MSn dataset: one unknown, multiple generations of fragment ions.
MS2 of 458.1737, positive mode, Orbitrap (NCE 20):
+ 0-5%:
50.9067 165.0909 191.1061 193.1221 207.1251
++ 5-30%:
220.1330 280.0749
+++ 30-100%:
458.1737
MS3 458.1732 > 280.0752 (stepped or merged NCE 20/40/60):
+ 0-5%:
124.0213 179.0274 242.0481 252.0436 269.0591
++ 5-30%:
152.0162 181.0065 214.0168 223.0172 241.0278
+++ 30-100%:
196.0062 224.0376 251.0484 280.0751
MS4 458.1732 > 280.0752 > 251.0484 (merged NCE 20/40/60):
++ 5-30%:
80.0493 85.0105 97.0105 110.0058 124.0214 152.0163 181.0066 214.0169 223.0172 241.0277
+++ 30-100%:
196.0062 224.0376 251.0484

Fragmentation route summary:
C23H28N3O5S+ -(C11H14O2)-> C12H14N3O3S+ -(CH3N)-> C11H11N2O3S+
- By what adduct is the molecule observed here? [M+H]+
- Based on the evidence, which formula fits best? C23H27N3O5S
- Give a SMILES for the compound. CCOC(=O)c1sc2nc(CN3CCc4cc(OC)c(OC)cc4C3C)[nH]c(=O)c2c1C
